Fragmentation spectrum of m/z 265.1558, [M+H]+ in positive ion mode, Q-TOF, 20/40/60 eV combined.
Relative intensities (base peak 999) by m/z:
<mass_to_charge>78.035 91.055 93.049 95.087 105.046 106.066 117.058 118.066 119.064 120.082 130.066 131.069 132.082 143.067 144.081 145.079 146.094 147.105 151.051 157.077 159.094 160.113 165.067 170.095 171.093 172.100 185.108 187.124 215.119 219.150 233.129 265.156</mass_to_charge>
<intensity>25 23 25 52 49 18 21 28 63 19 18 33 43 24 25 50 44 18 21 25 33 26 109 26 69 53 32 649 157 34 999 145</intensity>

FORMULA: C14H20N2O3
SMILES: COC1(C)CCCN(c2cccc(C(=O)O)n2)CC1
NAME: 6-(4-methoxy-4-methylazepan-1-yl)pyridine-2-carboxylic acid
